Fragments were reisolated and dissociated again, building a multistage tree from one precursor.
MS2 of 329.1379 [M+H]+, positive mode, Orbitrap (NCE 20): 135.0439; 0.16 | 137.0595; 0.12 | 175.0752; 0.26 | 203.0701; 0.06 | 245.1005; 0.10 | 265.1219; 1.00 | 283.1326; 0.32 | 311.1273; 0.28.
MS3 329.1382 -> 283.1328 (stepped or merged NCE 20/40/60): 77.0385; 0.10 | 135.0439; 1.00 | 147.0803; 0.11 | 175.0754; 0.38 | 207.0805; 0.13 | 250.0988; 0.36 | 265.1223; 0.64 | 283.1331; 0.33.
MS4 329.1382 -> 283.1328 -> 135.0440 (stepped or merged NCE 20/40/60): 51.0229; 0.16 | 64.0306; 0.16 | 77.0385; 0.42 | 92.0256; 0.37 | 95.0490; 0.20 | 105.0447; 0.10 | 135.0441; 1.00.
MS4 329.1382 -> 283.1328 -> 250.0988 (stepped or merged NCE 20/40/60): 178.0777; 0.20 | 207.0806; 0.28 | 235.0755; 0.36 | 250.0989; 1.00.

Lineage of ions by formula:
C19H21O5+ -(CH2O2)-> C18H19O3+ -(C10H12O)-> C8H7O2+
C19H21O5+ -(CH2O2)-> C18H19O3+ -(CH5O)-> C17H14O2+
Question: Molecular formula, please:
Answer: C19H20O5
Question: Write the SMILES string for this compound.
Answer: COc1ccc(C(=O)C(CCC(=O)O)c2ccc(OC)cc2)cc1
